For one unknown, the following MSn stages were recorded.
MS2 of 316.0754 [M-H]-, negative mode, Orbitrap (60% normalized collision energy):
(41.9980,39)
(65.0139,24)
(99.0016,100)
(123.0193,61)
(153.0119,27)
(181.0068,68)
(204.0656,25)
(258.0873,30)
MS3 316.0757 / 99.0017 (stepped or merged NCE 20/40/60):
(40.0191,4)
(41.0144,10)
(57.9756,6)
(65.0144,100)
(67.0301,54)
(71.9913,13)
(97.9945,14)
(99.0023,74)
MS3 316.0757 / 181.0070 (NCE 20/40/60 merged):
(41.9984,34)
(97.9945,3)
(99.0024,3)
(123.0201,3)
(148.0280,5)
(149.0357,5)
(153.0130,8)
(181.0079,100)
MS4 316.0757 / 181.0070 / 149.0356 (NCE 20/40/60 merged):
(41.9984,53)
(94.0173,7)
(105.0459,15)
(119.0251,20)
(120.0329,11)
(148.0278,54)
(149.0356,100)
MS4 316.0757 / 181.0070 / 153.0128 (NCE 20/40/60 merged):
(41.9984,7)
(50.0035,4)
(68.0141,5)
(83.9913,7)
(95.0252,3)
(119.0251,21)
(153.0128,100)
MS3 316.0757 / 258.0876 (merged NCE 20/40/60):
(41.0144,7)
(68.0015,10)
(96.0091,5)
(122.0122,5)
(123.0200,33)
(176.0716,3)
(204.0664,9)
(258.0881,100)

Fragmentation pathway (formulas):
C15H14N3O3S-, minus C12H11NO3 gives C3H3N2S-
C15H14N3O3S-, minus C8H9NO gives C7H5N2O2S-, minus S gives C7H5N2O2-
C15H14N3O3S-, minus C8H9NO gives C7H5N2O2S-, minus CO gives C6H5N2OS-
C15H14N3O3S-, minus C2H2S gives C13H12N3O3-
Formula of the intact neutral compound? C15H15N3O3S. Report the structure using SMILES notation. COc1ccccc1N1CC(C(=O)Nc2nccs2)CC1=O.
